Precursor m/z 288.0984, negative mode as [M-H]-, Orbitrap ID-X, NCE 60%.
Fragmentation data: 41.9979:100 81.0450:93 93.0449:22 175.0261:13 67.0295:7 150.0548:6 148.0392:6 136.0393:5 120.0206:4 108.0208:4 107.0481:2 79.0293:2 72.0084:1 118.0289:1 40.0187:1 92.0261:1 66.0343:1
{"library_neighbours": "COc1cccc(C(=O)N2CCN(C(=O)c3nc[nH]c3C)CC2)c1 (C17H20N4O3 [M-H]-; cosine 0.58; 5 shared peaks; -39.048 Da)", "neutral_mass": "289.1063", "formula": "C14H15N3O4", "precursor_ion": "C14H14N3O4-", "fragments": "175.0261 C9H5NO3-, 93.0449 C5H5N2-, 81.0450 C4H5N2-, 67.0295 C3H3N2-, 41.9979 CNO-", "diagnostic_ions": "41.9979 = cyanate", "class": "Organic acids and derivatives > Carboxylic acids and derivatives > Amino acids, peptides, and analogues", "smiles": "c1ncc(CC(NC(=O)c2ccc(OC)cc2)C(=O)O)[nH]1"}
